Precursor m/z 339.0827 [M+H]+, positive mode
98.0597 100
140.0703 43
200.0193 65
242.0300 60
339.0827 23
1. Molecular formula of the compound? C12H14ClF3N4O2
2. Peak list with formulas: 242.0300 C7H8ClF3N3O+; 200.0193 C5H6ClF3N3+; 98.0597 C5H8NO+
3. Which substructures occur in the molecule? amide; lactam; pyrazole; trifluoromethyl; aryl chloride
4. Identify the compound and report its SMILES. O=C(CC1CCCC(=O)N1)Nc1nn(CC(F)(F)F)cc1Cl
5. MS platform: Orbitrap ID-X
6. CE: NCE 20%
